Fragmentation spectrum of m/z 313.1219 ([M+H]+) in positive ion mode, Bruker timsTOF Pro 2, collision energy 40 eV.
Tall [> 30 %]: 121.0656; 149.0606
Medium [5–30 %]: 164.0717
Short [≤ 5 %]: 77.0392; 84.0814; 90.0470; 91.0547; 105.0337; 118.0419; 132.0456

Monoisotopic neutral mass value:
312.1144
Predicted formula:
C14H20N2O4S
What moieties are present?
ester; methoxy; sulfonamide; benzene ring; pyrrolidine
Tentative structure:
COC(=O)c1ccc(CNS(=O)(=O)N2CCCC2C)cc1
